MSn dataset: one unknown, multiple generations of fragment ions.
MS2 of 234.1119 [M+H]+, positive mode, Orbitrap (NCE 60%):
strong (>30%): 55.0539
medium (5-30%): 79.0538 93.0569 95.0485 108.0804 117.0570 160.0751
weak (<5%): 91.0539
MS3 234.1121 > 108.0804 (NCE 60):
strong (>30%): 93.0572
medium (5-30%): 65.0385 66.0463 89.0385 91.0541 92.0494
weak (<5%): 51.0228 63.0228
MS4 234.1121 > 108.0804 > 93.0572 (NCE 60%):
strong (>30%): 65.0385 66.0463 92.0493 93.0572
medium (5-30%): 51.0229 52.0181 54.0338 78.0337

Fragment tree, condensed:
C13H16NO3+ -(C6H6O3)-> C7H10N+ -(CH3)-> C6H7N+
{"formula": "C13H15NO3", "smiles": "Cc1ccc(C(=O)O)cc1NC(=O)C1CCC1"}
